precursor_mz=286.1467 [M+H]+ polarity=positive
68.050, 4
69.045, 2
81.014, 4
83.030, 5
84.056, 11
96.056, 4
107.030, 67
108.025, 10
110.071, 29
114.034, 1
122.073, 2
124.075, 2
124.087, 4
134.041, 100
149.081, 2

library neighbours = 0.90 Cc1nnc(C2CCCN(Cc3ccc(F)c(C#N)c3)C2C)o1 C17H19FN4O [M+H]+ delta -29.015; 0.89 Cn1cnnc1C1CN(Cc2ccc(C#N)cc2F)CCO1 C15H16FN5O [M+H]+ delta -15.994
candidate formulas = C15H16FN5 (+1.6 ppm), C9H18F3N5O2 (-6.4 ppm), C9H21ClFN5O2 (+9.3 ppm); 21 CHNOPSFCl formulas within 10 ppm
formula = C15H16FN5
fragments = 134.041 C8H5FN+, 110.071 C5H8N3+, 107.030 C7H4F+
rdbe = 10
smiles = Cc1nc(C2CCN(Cc3cc(C#N)ccc3F)C2)n[nH]1
instrument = Bruker timsTOF Pro 2
collision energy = 60 eV
ccs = 167.1
